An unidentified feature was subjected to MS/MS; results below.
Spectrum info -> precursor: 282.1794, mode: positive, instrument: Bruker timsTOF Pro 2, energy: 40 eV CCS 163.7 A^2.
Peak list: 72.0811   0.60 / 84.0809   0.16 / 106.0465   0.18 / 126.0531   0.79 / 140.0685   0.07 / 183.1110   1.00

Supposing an [M+H]+ ion, M works out to 282.1794 - 1.0073 = 281.1721 Da.
Neutral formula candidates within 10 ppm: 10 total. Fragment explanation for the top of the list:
C14H26ClF2N -0.2 ppm, 34%
C12H22F3N3O +2.2 ppm, 100%
C10H19N9O +3.1 ppm, 94%
C12H25F2N3S -5.7 ppm, 34%
C15H21F2N3 +6.3 ppm, 34%
Since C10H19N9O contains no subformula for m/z 106.0465, and C12H22F3N3O yields C4H6F2N+, the latter is preferred.
Final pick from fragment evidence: C12H22F3N3O, at +2.2 ppm, RDBE 2.
Key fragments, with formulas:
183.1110 C7H14F3N2+, loss of C5H9NO
140.0685 C5H9F3N+, loss of C7H14N2O
126.0531 C4H7F3N+, loss of C8H16N2O
106.0465 C4H6F2N+, loss of C8H17FN2O
84.0809 C5H10N+, loss of C7H13F3N2O
72.0811 C4H10N+, loss of C8H13F3N2O
Substructure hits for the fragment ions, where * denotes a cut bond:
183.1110 *N1CCN(CC(F)(F)F)C(C)C1
72.0811 *C(N)CCC
Spectrum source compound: CCCC(N)C(=O)N1CCN(CC(F)(F)F)C(C)C1, C12H22F3N3O.
